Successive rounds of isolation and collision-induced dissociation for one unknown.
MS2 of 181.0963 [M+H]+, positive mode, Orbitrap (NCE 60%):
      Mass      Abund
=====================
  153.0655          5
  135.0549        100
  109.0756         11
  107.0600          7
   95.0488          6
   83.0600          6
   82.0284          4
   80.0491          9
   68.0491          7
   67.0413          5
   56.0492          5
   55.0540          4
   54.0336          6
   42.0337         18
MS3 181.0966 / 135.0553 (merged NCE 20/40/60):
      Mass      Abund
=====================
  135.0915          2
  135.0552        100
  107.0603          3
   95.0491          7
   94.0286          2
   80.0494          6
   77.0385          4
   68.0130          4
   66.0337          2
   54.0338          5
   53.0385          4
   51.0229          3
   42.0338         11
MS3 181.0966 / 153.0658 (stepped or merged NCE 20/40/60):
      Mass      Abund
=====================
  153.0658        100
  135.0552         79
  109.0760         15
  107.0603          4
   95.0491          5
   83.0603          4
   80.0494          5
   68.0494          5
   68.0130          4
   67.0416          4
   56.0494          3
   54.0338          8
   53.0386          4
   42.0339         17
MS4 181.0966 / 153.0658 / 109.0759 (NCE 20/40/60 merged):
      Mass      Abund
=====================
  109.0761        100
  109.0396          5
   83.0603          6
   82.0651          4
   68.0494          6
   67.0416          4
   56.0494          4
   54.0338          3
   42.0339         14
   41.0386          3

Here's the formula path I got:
C9H13N2O2+, minus C2H6O gives C7H7N2O+
C9H13N2O2+, minus C2H4 gives C7H9N2O2+, minus CO2 gives C6H9N2+
1. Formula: C9H12N2O2
2. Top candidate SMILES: Cn1cc(C(=O)O)c(C2CCC2)n1
